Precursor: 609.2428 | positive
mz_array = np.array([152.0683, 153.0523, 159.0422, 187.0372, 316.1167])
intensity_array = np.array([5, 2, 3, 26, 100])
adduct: [2M+Na]+
formula: C15H19NO5
fragments: 316.1167 C15H19NNaO5+; 187.0372 C9H8NaO3+; 152.0683 C6H11NNaO2+
smiles: COc1ccc(C(NC(=O)C2CCCOC2)C(=O)O)cc1
instrument: Bruker timsTOF Pro 2
collision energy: 40 eV
ccs: 246.1
